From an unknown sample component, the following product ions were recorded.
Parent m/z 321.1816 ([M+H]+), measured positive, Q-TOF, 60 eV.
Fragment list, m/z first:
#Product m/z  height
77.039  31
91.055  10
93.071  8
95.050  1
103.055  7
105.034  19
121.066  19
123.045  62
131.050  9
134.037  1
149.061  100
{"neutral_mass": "320.1736", "precursor_ion": "C17H25N2O4+", "formula": "C17H24N2O4", "smiles": "CNC(=O)CC1(O)CCCN(Cc2ccc3c(c2)OCCO3)C1"}
